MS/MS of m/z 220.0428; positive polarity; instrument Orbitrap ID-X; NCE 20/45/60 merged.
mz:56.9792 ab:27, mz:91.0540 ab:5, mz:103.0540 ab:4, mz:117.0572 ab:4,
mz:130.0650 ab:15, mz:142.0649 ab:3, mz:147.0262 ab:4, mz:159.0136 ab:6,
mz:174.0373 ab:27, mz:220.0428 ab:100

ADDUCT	[M+H]+
FORMULA	C11H9NO2S
FRAGMENTS	174.0373 C10H8NS+, 159.0136 C9H5NS+, 91.0540 C7H7+
NEUTRAL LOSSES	CH2O2 (formic acid (or H2O + CO)) to 174.0373
SMILES	Cc1ccc(-c2nc(C(=O)O)cs2)cc1
